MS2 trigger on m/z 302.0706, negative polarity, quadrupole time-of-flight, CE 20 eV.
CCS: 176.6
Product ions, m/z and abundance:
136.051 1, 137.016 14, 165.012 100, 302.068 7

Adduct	[M-H]-
Candidate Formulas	C15H14ClN3O2 (+1.4 ppm), C10H17ClF3N3S (-1.7 ppm), C7H18ClN5O4S (+3.5 ppm), C13H13N5O2S (-3.7 ppm); 50 CHNOPSFCl formulas within 10 ppm
Formula	C15H14ClN3O2
Fragments	165.012 C9H6ClO-; 137.016 C8H6Cl-
Name	5-chloro-3-methyl-N-[(1-methyl-1H-pyrazol-4-yl)methyl]-1-benzofuran-2-carboxamide
Smiles	Cc1c(C(=O)NCc2cnn(C)c2)oc2ccc(Cl)cc12
